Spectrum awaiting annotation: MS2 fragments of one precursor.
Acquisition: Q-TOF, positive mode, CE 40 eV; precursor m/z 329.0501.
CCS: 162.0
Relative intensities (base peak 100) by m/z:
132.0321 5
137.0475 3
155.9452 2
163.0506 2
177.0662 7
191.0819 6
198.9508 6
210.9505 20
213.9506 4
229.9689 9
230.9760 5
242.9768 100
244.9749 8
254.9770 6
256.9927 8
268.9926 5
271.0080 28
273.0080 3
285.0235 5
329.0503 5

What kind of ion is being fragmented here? [M+H]+
Formula: C13H17BrN2O3
Best-matching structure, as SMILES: COC(=O)c1ccnc(N2CCCOC(C)C2)c1Br
